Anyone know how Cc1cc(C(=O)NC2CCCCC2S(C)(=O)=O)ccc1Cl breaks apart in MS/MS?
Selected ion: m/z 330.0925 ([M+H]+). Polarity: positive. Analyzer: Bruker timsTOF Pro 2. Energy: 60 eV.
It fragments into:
89.0393 <22> <C7H5+>
99.0002 <12>
125.0158 <100> <C7H6Cl+>
153.0120 <28>
